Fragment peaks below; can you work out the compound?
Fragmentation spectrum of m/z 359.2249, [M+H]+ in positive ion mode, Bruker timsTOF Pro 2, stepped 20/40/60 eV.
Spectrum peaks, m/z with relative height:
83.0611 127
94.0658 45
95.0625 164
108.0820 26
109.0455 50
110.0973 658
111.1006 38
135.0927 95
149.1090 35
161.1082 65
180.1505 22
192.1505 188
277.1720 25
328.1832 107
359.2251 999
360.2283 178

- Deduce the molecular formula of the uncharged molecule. C20H27FN4O
- Resolved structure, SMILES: CN(CC1CCCN(C)C1c1cncn1C)C(=O)Cc1cccc(F)c1
